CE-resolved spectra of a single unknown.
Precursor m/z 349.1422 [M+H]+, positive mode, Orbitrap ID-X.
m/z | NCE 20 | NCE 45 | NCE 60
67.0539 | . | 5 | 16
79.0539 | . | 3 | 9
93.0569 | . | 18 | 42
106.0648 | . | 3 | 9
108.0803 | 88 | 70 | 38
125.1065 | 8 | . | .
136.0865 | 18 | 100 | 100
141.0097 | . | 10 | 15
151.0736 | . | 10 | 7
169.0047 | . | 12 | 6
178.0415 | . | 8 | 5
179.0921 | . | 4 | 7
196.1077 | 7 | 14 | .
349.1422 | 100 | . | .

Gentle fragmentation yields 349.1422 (C17H22ClN4O2+) as the main ion, while stronger fragmentation makes 136.0865 (C7H10N3+) the main ion.
1. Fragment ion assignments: 169.0047 C8H6ClO2+; 141.0097 C7H6ClO+; 136.0865 C7H10N3+; 93.0569 C6H7N+
2. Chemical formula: C17H21ClN4O2
3. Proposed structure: CCOc1c(Cl)cccc1CC(=O)NC1CCc2nnn(C)c2C1
